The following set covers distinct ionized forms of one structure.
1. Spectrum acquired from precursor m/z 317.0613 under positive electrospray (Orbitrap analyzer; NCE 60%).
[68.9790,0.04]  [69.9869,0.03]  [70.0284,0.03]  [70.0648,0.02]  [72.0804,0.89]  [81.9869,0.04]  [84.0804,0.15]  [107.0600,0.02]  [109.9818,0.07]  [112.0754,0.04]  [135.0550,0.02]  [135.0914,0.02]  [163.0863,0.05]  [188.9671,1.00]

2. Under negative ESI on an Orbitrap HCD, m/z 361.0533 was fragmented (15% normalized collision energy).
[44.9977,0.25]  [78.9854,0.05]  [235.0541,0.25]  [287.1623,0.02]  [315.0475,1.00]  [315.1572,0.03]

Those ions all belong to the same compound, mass 316.0540 from 317.0613 as [M+H]+; 316.0551 from 361.0533 as [M+HCOO]-.
{"formula": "C12H16N2O4S2", "fragments": "from the [M+HCOO]- precursor, 315.0475 C12H15N2O4S2-; 235.0541 C11H11N2O2S-; 78.9854 CH3O2S-", "smiles": "CS(=O)(=O)c1cc(C(=O)NCC(=O)N2CCCC2)cs1"}
